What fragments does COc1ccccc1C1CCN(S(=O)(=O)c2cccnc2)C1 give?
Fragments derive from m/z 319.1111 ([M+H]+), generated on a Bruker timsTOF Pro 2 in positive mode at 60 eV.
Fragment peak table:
78.034 , 309
79.042 , 1000
80.049 , 521
91.054 , 757
115.055 , 330
116.062 , 272
127.055 , 327
144.058 , 939
146.062 , 283
159.076 , 213
160.076 , 428
161.084 , 342
Collision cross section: 167.2
